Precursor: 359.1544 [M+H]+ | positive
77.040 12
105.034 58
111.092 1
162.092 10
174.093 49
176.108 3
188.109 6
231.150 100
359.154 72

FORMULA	C18H22N4O2S
PRECURSOR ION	C18H23N4O2S+
FRAGMENTS	231.150 C14H19N2O+; 174.093 C11H12NO+; 162.092 C10H12NO+; 105.034 C7H5O+; 77.040 C6H5+
SMILES	CC(C(=O)Nc1nccs1)N1CCCN(C(=O)c2ccccc2)CC1
INSTRUMENT	Bruker timsTOF Pro 2
COLLISION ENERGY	20/40/60 eV combined
CCS	179.7
